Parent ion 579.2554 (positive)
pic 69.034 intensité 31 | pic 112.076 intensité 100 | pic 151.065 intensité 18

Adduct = [2M+H]+
Formula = C15H16FN3O2
Smiles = Cc1ccc(-c2noc(C3CC(C)CC(=O)N3)n2)c(F)c1
Instrument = Bruker timsTOF Pro 2
Collision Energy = 60 eV
Ccs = 229.7
